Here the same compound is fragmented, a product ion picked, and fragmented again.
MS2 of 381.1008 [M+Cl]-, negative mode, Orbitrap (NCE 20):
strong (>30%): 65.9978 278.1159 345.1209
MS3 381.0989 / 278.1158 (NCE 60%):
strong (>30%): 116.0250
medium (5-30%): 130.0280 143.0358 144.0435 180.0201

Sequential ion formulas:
C16H19Cl2N6O-, minus C3H2ClNO gives C13H17ClN5-
Give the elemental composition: C16H19ClN6O
Structure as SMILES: c12nc(Cl)nc(N(C)C3CN(C(=O)CC#N)CCC3C)c1cc[nH]2
